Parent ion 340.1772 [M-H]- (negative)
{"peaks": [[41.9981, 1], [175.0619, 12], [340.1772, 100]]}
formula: C18H23N5O2
fragments: 175.0619 C8H7N4O-
smiles: Cn1nnc2cc(C(=O)NC3CC(=O)N(C4CCCCC4)C3)ccc21
instrument: Orbitrap ID-X
collision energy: NCE 20
